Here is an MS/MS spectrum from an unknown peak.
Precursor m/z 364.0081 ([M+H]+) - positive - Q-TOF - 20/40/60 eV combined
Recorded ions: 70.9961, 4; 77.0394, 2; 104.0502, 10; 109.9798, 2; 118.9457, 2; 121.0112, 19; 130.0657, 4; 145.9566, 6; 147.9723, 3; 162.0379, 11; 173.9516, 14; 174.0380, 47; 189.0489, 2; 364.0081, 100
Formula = C16H11Cl2N3OS
Smiles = O=C(NCc1cnc(-c2ccccc2)s1)c1c(Cl)cncc1Cl
Name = 3,5-dichloro-N-[(2-phenyl-1,3-thiazol-5-yl)methyl]pyridine-4-carboxamide
